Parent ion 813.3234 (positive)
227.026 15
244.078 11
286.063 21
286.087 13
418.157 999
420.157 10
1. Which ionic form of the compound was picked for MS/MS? [2M+Na]+
2. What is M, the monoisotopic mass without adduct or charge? 395.1667
3. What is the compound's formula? C22H25N3O2S
4. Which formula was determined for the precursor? C44H50N6NaO4S2+
5. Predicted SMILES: c1(C(C)NC(=O)CSCc2nc(-c3ccccc3C)no2)ccc(CC)cc1
6. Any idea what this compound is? N-[1-(4-ethylphenyl)ethyl]-2-({[3-(2-methylphenyl)-1,2,4-oxadiazol-5-yl]methyl}sulfanyl)acetamide
7. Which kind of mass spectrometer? Bruker timsTOF Pro 2
8. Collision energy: 60 eV
9. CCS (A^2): 272.0
